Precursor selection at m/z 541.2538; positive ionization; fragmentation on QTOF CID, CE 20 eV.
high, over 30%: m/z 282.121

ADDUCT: [2M+Na]+
NEUTRAL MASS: 259.1321
FORMULA: C14H17N3O2
PRECURSOR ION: C28H34N6NaO4+
FRAGMENTS: 282.121 C14H17N3NaO2+
